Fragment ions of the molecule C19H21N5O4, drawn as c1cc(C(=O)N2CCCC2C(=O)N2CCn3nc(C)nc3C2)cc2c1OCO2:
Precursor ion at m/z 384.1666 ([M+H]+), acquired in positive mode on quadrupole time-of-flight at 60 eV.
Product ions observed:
(121.029,265)
(149.024,999)
CCS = 187.2
